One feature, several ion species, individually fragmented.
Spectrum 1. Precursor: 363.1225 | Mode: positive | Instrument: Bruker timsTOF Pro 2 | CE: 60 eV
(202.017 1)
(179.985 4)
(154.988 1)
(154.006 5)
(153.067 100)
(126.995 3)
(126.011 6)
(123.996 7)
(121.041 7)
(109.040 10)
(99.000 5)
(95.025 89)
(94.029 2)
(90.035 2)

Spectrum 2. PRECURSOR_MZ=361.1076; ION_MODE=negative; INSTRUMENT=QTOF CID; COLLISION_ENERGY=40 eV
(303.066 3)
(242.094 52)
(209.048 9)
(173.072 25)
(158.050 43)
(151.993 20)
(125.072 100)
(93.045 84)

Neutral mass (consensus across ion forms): 362.1152 from 363.1225 as [M+H]+; 362.1149 from 361.1076 as [M-H]-
- what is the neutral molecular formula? C17H19ClN4O3
- What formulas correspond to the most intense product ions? from the [M-H]- precursor, 242.094 C13H12N3O2-; 209.048 C10H10ClN2O-; 173.072 C10H9N2O-; 125.072 C6H9N2O-; 93.045 C5H5N2-
- SMILES: COCCn1cc(C(=O)Nc2ccc(Cl)c(C(=O)NC3CC3)c2)cn1
